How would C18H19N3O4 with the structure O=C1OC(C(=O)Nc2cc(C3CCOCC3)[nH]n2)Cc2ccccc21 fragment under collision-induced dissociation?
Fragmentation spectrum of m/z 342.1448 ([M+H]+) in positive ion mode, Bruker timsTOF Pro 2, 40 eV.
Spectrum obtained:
324.135	34	C18H18N3O3+
296.140	25	C17H18N3O2+
282.125	49	C16H16N3O2+
278.130	19	C17H16N3O+
264.114	26	C16H14N3O+
176.083	38	C9H10N3O+
168.114	23	C8H14N3O+
157.029	31	C10H5O2+
144.045	19	C9H6NO+
133.029	20	C8H5O2+
131.050	86	C9H7O+
119.050	100	C8H7O+
